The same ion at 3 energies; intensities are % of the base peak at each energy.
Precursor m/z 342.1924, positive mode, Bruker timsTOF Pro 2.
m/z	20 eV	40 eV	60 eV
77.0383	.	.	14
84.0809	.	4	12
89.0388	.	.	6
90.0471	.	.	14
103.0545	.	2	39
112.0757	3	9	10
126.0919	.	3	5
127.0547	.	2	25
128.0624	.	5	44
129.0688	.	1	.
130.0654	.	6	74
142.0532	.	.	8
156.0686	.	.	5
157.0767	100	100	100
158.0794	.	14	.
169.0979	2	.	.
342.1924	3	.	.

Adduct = [M+H]+
Fragments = 157.0767 C10H9N2+; 90.0471 C7H6+; 84.0809 C5H10N+; 77.0383 C6H5+
Formula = C18H23N5O2
Smiles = CNC(=O)C1CCN(C(=O)NCc2ccc(-n3cccn3)cc2)CC1
Name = N4-methyl-N1-{[4-(1H-pyrazol-1-yl)phenyl]methyl}piperidine-1,4-dicarboxamide
